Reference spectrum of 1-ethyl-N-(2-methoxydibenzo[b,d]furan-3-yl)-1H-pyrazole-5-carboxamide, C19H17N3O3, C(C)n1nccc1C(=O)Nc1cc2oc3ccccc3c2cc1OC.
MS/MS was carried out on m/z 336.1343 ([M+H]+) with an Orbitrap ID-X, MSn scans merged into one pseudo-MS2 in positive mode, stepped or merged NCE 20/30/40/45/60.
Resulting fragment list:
336.134:100[C19H18N3O3+] 95.024:87[C4H3N2O+] 113.034:22 290.093:14[C17H12N3O2+] 40.018:12 308.103:10[C17H14N3O3+] 199.063:9[C12H9NO2+] 123.055:8[C6H7N2O+] 198.055:7[C12H8NO2+] 214.086:7[C13H12NO2+] 170.060:6[C11H8NO+] 97.076:4[C5H9N2+] 69.044:4[C3H5N2+] 213.079:3[C13H11NO2+] 81.045:3[C4H5N2+] 275.069:3
